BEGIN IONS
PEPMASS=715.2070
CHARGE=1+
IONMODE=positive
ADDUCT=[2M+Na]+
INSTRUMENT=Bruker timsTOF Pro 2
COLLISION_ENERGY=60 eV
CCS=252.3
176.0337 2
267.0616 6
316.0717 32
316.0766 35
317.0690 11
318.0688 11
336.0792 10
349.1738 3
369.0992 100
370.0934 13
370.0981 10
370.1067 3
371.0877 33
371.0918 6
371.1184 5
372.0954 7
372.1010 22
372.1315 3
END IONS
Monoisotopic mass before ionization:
346.1084
What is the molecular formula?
C18H19ClN2O3
Can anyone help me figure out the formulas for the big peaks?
317.0690 C16H14ClN2O3+
Q: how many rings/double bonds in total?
10
Structural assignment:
c1ccc(N(CC)C(=O)COc2cccc(C(=O)NC)c2)c(Cl)c1
